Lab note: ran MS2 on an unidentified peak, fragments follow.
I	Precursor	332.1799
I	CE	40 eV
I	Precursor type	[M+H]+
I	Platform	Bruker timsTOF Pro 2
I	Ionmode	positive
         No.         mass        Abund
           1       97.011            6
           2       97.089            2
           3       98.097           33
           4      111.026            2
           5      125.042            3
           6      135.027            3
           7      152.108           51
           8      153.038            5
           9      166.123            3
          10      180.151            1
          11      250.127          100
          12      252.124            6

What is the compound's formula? C18H25N3OS. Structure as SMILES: Cc1cnn(CC2CCCCN2C(=O)CCCc2cccs2)c1.
